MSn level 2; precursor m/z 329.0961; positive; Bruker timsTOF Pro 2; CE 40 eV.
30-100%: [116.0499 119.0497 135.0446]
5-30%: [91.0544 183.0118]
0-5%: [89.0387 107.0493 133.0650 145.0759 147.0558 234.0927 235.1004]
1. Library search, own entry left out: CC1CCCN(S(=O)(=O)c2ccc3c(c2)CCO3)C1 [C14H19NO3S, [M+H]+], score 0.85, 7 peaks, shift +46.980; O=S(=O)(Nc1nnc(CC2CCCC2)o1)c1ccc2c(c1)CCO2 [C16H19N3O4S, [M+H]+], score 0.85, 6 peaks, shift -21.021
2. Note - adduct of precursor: [M+H]+
3. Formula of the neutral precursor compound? C17H16N2O3S
4. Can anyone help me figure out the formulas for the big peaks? 183.0118 C8H7O3S+; 119.0497 C8H7O+; 116.0499 C8H6N+; 91.0544 C7H7+; 89.0387 C7H5+
5. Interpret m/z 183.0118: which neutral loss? C9H10N2
6. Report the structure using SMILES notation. CN(Cc1cccc(C#N)c1)S(=O)(=O)c1ccc2c(c1)CCO2
7. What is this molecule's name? N-[(3-cyanophenyl)methyl]-N-methyl-2,3-dihydro-1-benzofuran-5-sulfonamide
